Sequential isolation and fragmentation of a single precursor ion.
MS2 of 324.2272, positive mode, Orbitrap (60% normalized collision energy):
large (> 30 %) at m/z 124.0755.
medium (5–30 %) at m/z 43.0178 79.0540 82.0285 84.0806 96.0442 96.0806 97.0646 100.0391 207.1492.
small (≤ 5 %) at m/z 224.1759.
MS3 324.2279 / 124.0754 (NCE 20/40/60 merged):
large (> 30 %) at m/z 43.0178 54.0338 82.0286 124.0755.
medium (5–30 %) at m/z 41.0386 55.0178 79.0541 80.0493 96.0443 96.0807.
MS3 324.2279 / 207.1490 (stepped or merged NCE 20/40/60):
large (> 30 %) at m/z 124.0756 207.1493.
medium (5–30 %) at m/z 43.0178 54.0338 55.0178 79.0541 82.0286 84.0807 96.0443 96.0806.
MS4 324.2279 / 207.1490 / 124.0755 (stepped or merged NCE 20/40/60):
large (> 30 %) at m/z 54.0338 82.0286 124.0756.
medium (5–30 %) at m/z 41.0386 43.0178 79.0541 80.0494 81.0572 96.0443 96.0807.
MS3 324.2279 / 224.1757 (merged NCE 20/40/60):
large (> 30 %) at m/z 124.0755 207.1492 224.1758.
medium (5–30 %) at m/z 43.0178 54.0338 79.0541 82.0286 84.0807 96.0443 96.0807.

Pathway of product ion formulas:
C17H30N3O3+, minus C10H20N2O2 gives C7H10NO+
C17H30N3O3+, minus C5H11NO2 gives C12H19N2O+, minus C5H9N gives C7H10NO+
C17H30N3O3+, minus C5H8O2 gives C12H22N3O+
{"adduct": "[M+H]+", "formula": "C17H29N3O3", "smiles": "CC(C)c1ocnc1CN1CCC(NC(=O)OC(C)(C)C)CC1"}
